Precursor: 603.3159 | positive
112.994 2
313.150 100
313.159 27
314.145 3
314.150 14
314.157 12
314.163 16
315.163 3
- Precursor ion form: [2M+Na]+
- Neutral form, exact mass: 290.1630
- Top-ranked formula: C16H22N2O3
- Which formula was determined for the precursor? C32H44N4NaO6+
- Identify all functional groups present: amide; methoxy; tertiary amine; benzene ring; morpholine
- Annotated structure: COc1cccc(C2(NC(=O)CN3CCOCC3)CC2)c1
- MS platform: Bruker timsTOF Pro 2
- Energy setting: 20 eV
- CCS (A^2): 246.8
